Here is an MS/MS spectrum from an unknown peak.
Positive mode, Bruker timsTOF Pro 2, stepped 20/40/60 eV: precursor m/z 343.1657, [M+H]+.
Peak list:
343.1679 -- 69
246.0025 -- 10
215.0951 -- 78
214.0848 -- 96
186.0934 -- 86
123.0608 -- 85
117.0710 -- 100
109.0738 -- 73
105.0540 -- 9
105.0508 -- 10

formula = C19H22N2O4
rdbe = 10
groups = carboxylic acid; amide; benzene ring; piperidine
name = 1-[4-(5-phenyl-1,3-oxazol-2-yl)butanoyl]piperidine-3-carboxylic acid
smiles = O=C(O)C1CCCN(C(=O)CCCc2ncc(-c3ccccc3)o2)C1
